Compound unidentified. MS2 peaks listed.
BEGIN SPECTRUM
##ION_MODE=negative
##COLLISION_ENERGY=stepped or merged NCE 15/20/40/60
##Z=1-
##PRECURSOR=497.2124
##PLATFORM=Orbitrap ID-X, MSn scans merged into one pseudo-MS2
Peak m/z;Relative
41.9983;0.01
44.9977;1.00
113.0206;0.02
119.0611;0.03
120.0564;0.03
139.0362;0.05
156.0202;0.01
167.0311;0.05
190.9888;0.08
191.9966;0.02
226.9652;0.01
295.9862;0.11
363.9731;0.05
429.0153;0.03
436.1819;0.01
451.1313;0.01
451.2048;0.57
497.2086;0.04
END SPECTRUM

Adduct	[M+HCOO]-
Neutral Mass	452.2136
Formula	C24H26F2N6O
Rdbe	14
Groups	amide; benzene ring; pyridine; piperazine; aryl fluoride
Smiles	CC(NC(=O)CCc1ccc(F)c(F)c1)c1cncc(N2CCN(c3ccccn3)CC2)n1
